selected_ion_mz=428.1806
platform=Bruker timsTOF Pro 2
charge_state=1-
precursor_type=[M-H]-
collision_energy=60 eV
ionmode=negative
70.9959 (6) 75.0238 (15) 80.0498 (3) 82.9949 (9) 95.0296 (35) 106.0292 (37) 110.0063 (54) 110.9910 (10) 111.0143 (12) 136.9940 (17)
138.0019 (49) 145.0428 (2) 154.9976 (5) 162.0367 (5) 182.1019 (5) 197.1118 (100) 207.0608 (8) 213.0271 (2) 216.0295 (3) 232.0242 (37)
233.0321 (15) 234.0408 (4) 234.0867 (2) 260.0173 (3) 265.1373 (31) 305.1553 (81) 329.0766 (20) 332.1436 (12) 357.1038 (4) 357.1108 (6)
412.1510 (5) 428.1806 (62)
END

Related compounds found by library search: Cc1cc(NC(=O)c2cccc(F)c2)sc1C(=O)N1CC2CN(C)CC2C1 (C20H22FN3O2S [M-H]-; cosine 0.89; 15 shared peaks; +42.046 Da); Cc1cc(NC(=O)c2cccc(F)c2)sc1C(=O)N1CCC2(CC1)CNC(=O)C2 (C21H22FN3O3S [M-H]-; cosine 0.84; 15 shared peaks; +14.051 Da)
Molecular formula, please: C23H28FN3O2S
Peak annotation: 329.0766 C17H14FN2O2S-, 265.1373 C14H21N2OS-, 233.0321 C12H8FNOS-, 232.0242 C12H7FNOS-, 138.0019 C6H4NOS-, 136.9940 C6H3NOS-, 110.0063 C5H4NS-, 95.0296 C6H4F-
In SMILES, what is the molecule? Cc1cc(NC(=O)c2cccc(F)c2)sc1C(=O)N1CCC(C2CCN(C)CC2)C1
